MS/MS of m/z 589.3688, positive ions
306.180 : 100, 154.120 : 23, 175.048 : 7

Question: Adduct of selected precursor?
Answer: [2M+Na]+
Question: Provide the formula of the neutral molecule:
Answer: C14H25N3O3
Question: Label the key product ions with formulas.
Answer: 306.180 C14H25N3NaO3+, 175.048 C7H8N2NaO2+, 154.120 C7H17NNaO+
Question: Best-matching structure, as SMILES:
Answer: Cc1nc(CNC(=O)NC(CCO)C(C)(C)C)oc1C
Question: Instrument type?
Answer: Bruker timsTOF Pro 2
Question: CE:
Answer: 60 eV
Question: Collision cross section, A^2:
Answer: 242.1
